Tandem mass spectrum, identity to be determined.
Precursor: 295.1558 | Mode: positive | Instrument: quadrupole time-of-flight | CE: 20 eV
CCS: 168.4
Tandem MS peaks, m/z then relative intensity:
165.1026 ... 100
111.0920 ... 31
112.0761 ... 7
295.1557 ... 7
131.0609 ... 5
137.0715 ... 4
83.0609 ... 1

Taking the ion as [M+H]+, the neutral mass is 295.1558 - 1.0073 = 294.1485 Da.
The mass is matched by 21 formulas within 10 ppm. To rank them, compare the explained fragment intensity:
C17H18N4O +1.6 ppm, 100%
C14H19FN4O2 -2.3 ppm, 100%
C15H23N2O2P -4.0 ppm, 100%
C16H23ClN2O -4.6 ppm, 100%
C14H22N4OS -9.9 ppm, 100%
Tie-break: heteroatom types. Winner C17H18N4O (+1.6 ppm, RDBE 11); runner-up C14H19FN4O2 needs more element kinds.
Going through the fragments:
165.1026 C9H13N2O+, loss of C8H6N2
137.0715 C7H9N2O+, loss of C10H10N2
131.0609 C8H7N2+, loss of C9H12N2O
111.0920 C6H11N2+, loss of C11H8N2O
Match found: C17H18N4O / c1cccc(N2CC(c3nc(C4CCCC4)no3)C2)c1C#N
